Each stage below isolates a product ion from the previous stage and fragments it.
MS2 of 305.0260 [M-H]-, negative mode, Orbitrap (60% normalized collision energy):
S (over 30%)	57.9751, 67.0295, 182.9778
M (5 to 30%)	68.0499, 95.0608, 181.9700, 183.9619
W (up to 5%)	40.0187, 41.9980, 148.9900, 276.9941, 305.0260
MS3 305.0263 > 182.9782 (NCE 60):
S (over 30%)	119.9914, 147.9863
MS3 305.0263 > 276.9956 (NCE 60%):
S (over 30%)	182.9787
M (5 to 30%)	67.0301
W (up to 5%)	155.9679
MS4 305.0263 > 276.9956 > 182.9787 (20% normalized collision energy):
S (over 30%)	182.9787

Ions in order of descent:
C13H10ClN4OS- -(C6H6N2O)-> C7H4ClN2S-
C13H10ClN4OS- -(C2H4)-> C11H6ClN4OS- -(C4H2N2O)-> C7H4ClN2S-
Formula: C13H11ClN4OS
Smiles: CCn1nccc1C(=O)Nc1nc2c(Cl)cccc2s1
